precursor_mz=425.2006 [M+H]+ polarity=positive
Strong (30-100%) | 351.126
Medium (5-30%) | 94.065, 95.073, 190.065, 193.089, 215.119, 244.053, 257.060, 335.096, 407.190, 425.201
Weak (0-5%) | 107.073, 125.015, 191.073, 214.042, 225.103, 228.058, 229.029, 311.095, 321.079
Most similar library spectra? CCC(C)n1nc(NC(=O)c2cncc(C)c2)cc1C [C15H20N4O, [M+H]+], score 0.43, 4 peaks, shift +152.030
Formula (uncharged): C25H29ClN2O2
SMILES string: C1(c2cc(-c3ccc(Cl)cc3)n(-c3ccccc3OC)n2)CC(C)(C)OC(C)(C)C1
Structure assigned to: Cav 2.2 blocker 1
Instrument: Orbitrap ID-X, MSn scans merged into one pseudo-MS2
Energy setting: stepped or merged NCE 20/30/40/60
